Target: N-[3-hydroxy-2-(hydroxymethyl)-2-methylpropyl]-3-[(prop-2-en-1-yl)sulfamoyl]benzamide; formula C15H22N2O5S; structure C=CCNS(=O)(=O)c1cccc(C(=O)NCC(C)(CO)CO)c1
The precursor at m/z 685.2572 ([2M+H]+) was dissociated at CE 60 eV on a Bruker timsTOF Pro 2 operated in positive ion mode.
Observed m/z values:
85.066,37(C5H9O+) 102.092,50(C5H12NO+) 105.033,35(C7H5O+) 157.076,159 167.117,46 168.995,80(C7H5O3S+) 224.039,999(C10H10NO3S+) 325.122,779(C15H21N2O4S+)
CCS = 250.3
